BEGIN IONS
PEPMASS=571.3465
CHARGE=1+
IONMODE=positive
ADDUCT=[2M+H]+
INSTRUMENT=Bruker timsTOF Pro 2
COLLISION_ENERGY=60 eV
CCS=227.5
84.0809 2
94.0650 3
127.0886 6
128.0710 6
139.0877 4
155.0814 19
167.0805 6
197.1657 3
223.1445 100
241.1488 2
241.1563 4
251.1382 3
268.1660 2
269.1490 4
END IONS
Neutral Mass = 285.1689
Formula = C13H23N3O4
Groups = carboxylic acid; amide; urea; piperidine
Smiles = CCC(C)C(NC(=O)C1CCCN(C(N)=O)C1)C(=O)O
